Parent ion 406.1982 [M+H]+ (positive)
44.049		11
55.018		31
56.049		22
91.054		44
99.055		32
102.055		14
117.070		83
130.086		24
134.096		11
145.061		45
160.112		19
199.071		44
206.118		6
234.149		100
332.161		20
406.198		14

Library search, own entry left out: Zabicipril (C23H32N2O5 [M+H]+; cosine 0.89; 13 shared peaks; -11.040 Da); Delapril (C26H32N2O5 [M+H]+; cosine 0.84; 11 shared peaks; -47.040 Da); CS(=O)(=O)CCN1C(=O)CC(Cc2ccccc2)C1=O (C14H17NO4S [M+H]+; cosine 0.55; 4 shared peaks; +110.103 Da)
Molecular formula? C20H27N3O6
Product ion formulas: 234.149 C14H20NO2+, 145.061 C5H9N2O3+, 117.070 C9H9+
Chemical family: Organic acids and derivatives > Carboxylic acids and derivatives > Amino acids, peptides, and analogues
Please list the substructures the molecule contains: carboxylic acid, ester, amide, imide, secondary amine, urea, benzene ring
Putative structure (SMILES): CCOC(=O)C(CCc1ccccc1)NC(C)C(=O)N1C(=O)N(C)CC1C(=O)O
Substance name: imidapril
Instrument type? Orbitrap ID-X
Collision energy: stepped or merged NCE 20/30/60
